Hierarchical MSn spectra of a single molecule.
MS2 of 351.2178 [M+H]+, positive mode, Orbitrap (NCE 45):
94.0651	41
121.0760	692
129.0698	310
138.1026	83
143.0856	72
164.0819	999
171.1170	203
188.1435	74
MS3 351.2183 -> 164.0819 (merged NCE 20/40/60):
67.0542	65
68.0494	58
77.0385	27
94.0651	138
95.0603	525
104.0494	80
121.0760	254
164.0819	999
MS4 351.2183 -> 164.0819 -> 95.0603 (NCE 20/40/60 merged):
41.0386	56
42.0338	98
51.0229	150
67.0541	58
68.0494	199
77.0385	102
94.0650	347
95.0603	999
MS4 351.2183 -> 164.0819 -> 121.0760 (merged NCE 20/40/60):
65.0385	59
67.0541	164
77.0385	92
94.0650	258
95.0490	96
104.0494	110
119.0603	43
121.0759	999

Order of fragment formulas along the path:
C21H27N4O+ -(C13H17N)-> C8H10N3O+ -(C3H3NO)-> C5H7N2+
C21H27N4O+ -(C13H17N)-> C8H10N3O+ -(CHNO)-> C7H9N2+
1. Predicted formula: C21H26N4O
2. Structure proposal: O=C(NC1CCc2nc[nH]c2C1)NC1C2CCC1Cc1ccccc1C2
